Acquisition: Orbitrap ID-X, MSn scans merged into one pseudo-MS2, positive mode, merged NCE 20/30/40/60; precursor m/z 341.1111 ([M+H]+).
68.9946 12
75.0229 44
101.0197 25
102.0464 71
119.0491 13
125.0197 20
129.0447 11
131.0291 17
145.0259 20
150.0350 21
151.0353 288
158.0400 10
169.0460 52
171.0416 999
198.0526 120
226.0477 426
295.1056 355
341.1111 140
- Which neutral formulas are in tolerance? C11H21FN4O3S2 (-0.3 ppm), C16H15F3N2O3 (+1.0 ppm), C21H21ClS (-4.2 ppm), C15H20ClF3O3 (-4.4 ppm), C19H14F2N2O2 (+4.4 ppm); 45 CHNOPSFCl formulas within 5 ppm
- What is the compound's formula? C16H15F3N2O3
- Detected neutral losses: CH2O2 (formic acid (or H2O + CO)) to 295.1056
- Proposed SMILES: O=C(O)C1CCCN1Cc1coc(-c2ccccc2C(F)(F)F)n1
